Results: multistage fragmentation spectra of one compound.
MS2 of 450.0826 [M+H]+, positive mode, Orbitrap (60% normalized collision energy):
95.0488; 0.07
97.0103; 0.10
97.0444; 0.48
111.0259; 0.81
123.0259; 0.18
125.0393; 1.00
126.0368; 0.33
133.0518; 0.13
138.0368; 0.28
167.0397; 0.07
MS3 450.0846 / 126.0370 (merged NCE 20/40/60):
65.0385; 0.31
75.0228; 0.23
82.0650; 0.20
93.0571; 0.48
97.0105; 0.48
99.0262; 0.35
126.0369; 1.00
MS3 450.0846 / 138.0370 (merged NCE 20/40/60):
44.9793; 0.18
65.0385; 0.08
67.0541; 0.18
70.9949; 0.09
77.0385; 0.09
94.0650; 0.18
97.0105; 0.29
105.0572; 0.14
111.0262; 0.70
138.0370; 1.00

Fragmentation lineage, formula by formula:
C21H21FNO5S2+, minus C15H13FO5S gives C6H8NS+
C21H21FNO5S2+, minus C14H13FO5S gives C7H8NS+
Formula	C21H20FNO5S2
Smiles	COc1ccc(S(=O)(=O)C(CNC(=O)COc2ccccc2F)c2cccs2)cc1
